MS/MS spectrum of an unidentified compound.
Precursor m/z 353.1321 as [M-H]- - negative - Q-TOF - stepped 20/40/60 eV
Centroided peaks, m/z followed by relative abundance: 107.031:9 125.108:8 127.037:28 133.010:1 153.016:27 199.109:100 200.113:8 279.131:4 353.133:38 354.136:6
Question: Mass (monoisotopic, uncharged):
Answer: 354.1391
Question: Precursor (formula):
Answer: C17H19F2N2O4-
Question: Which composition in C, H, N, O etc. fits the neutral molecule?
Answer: C17H20F2N2O4
Question: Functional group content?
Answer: carboxylic acid, amide, tertiary amine, benzene ring, piperazine, aryl fluoride
Question: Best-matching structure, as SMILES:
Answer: O=C(Cc1cc(F)ccc1F)N1CCN(C2(C(=O)O)CCOC2)CC1
